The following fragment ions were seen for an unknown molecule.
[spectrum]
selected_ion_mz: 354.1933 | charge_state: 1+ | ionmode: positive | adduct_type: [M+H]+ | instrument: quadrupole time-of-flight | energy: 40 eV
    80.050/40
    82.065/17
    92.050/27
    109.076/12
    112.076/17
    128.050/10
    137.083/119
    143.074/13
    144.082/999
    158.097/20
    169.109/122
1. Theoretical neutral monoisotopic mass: 353.1852
2. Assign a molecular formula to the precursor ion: C19H24N5O2+
3. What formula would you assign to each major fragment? 169.109 C7H13N4O+, 144.082 C10H10N+, 137.083 C6H9N4+, 80.050 C5H6N+
4. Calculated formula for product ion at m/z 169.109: C7H13N4O+
5. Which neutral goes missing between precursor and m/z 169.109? C12H11NO
6. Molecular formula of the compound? C19H23N5O2
7. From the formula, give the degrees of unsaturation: 11
8. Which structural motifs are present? amide; methoxy; benzene ring; indole; pyrrolidine
9. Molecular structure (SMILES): COC1CN(C(=O)CCc2cn(C)c3ccccc23)CC1c1c[nH]nn1
10. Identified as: 1-[(3S,4S)-3-methoxy-4-(1H-1,2,3-triazol-4-yl)pyrrolidin-1-yl]-3-(1-methyl-1H-indol-3-yl)propan-1-one
